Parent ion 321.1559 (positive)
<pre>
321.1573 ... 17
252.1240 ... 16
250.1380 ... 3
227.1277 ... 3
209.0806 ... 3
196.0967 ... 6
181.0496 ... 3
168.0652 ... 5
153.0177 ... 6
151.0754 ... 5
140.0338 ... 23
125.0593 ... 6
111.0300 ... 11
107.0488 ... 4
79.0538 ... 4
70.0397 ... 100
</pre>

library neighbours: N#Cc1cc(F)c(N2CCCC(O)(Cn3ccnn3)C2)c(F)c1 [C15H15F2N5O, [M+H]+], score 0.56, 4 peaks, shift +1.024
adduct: [M+H]+
formula: C15H20N4O4
fragments: 252.1240 C13H18NO4+, 111.0300 C3H3N4O+, 70.0397 C2H4N3+
name: 3,4,5-triethoxy-N-(4H-1,2,4-triazol-4-yl)benzamide
smiles: CCOc1cc(C(=O)Nn2cnnc2)cc(OCC)c1OCC
instrument: Orbitrap ID-X
collision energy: stepped or merged NCE 20/30/60
